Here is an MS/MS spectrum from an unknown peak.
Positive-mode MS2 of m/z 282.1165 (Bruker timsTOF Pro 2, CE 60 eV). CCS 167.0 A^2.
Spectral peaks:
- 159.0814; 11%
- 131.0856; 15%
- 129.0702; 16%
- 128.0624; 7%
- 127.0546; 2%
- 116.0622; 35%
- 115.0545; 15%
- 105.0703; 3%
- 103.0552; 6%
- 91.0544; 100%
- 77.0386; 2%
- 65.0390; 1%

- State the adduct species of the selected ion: [M+H]+
- Give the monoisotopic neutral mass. 281.1086
- What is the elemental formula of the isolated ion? C14H20NO3S+
- Fragment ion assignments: 131.0856 C10H11+; 129.0702 C10H9+; 116.0622 C9H8+; 115.0545 C9H7+; 91.0544 C7H7+
- Propose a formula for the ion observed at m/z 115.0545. C9H7+
- The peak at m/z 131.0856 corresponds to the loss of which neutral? C4H9NO3S
- Marker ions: 91.0544 = benzyl/tropylium
- From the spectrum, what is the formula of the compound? C14H19NO3S
- Sum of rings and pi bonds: 6
- Which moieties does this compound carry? amide, benzene ring
- Give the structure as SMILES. CS(=O)(=O)CCNC(=O)c1ccc2c(c1)CCCC2
